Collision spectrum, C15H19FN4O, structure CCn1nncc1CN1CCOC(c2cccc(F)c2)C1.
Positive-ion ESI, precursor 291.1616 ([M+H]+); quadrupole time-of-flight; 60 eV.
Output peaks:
# over 30%
103.055, 109.046
# 5 to 30%
77.039, 101.039, 115.055, 121.046, 122.053, 123.061, 127.055, 135.049, 135.061, 136.056, 146.053, 147.061, 148.057, 164.087
Collision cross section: 172.9
